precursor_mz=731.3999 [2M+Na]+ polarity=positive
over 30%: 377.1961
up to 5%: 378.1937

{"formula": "C20H26N4O2", "instrument": "Bruker timsTOF Pro 2", "collision_energy": "20/40/60 eV combined", "ccs": "271.8"}
